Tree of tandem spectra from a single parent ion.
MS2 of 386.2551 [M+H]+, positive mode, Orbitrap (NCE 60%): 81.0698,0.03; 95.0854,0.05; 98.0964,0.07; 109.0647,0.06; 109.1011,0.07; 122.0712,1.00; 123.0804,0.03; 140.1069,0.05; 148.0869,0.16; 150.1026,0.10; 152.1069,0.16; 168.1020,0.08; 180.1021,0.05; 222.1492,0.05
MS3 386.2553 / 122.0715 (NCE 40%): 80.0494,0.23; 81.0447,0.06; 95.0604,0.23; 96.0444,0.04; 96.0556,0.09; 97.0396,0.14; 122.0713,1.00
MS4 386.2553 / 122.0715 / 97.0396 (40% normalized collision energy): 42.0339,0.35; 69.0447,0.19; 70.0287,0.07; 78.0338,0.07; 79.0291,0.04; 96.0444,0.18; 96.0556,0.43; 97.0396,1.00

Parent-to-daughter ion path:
C21H32N5O2+, minus C15H24N2O2 gives C6H8N3+
FORMULA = C21H31N5O2
CLASS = Piperazines
SMILES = O=C1CC2(CCCC2)CC(=O)N1CCCCN1CCN(c2ncccn2)CC1
NAME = buspirone
